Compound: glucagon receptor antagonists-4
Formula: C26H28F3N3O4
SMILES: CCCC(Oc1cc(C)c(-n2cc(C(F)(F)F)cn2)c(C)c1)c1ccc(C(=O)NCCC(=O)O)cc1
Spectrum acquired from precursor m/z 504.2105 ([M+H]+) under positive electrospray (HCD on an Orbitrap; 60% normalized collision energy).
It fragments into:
s (> 30 %): [118.0410; 131.0489 [C9H7O+]]
m (5–30 %): [90.0461; 159.0803 [C11H11O+]; 160.0881]
w (≤ 5 %): [91.0539 [C7H7+]; 103.0539 [C8H7+]; 131.0855 [C10H11+]]
